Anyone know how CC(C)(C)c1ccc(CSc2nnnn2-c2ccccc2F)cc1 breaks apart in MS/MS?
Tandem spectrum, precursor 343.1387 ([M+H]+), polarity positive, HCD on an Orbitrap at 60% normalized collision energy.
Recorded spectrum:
m_z = 55.0541; y = 0.05; ion = C4H7+
m_z = 91.0540; y = 0.08; ion = C7H7+
m_z = 105.0697; y = 0.45
m_z = 107.0853; y = 0.07
m_z = 117.0697; y = 0.18; ion = C9H9+
m_z = 119.0854; y = 0.51; ion = C9H11+
m_z = 131.0854; y = 0.02; ion = C10H11+
m_z = 132.0932; y = 0.68
m_z = 145.1011; y = 0.02; ion = C11H13+
m_z = 147.1167; y = 1.00; ion = C11H15+
